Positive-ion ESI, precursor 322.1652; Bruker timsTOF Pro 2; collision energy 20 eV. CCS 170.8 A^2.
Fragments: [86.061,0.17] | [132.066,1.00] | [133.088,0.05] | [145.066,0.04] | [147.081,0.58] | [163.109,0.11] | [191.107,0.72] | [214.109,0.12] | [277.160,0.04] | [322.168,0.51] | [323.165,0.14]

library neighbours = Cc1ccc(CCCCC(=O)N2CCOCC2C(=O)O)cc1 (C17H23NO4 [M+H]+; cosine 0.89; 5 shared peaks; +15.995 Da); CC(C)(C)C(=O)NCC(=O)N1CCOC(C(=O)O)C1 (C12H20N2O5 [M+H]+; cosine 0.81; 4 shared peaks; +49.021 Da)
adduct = [M+H]+
neutral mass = 321.1576
formula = C17H23NO5
smiles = COc1ccc(CCCCC(=O)N2CCOC(C(=O)O)C2)cc1
